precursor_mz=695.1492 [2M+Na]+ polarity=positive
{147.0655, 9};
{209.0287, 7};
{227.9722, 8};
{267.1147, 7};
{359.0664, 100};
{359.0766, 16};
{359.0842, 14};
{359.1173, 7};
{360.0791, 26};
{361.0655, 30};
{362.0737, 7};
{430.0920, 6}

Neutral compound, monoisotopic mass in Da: 336.0812. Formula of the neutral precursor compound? C15H17ClN4OS. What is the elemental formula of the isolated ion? C30H34Cl2N8NaO2S2+. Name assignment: 1-(2-chlorophenyl)-3-[(5-ethyl-4H-1,2,4-triazol-3-yl)sulfanyl]piperidin-2-one. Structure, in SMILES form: CCc1nnc(SC2CCCN(c3ccccc3Cl)C2=O)[nH]1. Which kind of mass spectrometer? Bruker timsTOF Pro 2. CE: stepped 20/40/60 eV. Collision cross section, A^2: 243.1.
